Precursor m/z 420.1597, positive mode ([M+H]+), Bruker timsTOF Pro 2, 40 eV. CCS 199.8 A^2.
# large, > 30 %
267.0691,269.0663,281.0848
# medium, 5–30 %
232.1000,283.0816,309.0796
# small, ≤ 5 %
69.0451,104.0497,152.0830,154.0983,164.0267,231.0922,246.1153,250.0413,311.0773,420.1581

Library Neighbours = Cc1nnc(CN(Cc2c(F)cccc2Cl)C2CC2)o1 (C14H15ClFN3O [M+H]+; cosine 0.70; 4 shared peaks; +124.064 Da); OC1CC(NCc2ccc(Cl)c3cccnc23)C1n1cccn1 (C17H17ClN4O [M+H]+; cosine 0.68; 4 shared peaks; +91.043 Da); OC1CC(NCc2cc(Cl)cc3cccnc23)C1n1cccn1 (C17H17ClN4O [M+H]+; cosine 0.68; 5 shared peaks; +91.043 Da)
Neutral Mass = 419.1513
Candidate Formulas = C12H25Cl2F2N9O (-0.7 ppm), C23H22ClN5O (+2.7 ppm), C23H30ClNS2 (+3.8 ppm); 148 CHNOPSFCl formulas within 10 ppm
Formula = C23H22ClN5O
Fragments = 281.0848 C17H14ClN2+, 267.0691 C16H12ClN2+, 232.1000 C16H12N2+
Rdbe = 15
Groups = amide, benzene ring, imidazole, pyrazole, aryl chloride
Name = N-{[3-(4-chlorophenyl)-1-phenyl-1H-pyrazol-4-yl]methyl}-2-(1H-imidazol-1-yl)-N-methylpropanamide
Smiles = CC(C(=O)N(C)Cc1cn(-c2ccccc2)nc1-c1ccc(Cl)cc1)n1ccnc1
